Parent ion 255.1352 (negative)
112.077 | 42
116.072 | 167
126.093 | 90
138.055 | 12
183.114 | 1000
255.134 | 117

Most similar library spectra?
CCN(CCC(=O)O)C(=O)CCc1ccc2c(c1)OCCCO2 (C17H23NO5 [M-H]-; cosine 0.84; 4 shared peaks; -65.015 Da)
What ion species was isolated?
[M-H]-
Which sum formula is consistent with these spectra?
C12H20N2O4
Main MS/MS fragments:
183.114 C9H15N2O2-, 126.093 C7H12NO-, 116.072 C5H10NO2-, 112.077 C6H10NO-
Anyone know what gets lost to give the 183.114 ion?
C3H4O2
Give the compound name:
3-[N-ethyl-1-(1-methyl-2-oxopiperidin-4-yl)formamido]propanoic acid
Predicted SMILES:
CCN(CCC(=O)O)C(=O)C1CCN(C)C(=O)C1
MS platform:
Bruker timsTOF Pro 2
Collision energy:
20 eV
Collision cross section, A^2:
162.1
